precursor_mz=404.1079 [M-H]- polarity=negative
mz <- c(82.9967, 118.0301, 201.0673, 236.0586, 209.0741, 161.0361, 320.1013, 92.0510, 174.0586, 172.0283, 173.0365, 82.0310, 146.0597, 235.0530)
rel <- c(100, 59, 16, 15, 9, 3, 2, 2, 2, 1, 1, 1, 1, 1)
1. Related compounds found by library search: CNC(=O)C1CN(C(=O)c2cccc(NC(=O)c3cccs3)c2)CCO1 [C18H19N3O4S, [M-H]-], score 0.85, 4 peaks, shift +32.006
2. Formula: C22H19N3O3S
3. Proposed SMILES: O=C(Nc1cccc(C(=O)NC2CC2)c1)c1ccc(NC(=O)c2cccs2)cc1
4. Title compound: N-(4-{[3-(cyclopropylcarbamoyl)phenyl]carbamoyl}phenyl)thiophene-2-carboxamide
5. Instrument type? Bruker timsTOF Pro 2
6. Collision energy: 60 eV
7. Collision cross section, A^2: 203.3
